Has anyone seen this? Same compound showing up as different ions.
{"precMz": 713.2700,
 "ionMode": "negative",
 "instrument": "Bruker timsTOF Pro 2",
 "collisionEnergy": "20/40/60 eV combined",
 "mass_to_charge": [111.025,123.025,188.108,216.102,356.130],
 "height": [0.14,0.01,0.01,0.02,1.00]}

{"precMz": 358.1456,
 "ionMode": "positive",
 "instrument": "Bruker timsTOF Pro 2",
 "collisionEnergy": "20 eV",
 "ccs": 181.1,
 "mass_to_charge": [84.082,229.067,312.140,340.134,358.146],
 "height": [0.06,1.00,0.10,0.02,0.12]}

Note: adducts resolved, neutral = 357.1386 from 713.2700 as [2M-H]-; 357.1383 from 358.1456 as [M+H]+.
1. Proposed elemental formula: C20H20FNO4
2. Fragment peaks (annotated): from the [M+H]+ precursor, 312.140 C19H19FNO2+; 229.067 C14H10FO2+; 84.082 C5H10N+
3. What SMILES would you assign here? c1ccc(COc2cccc(F)c2)cc1C(=O)N1CCCCC1C(=O)O
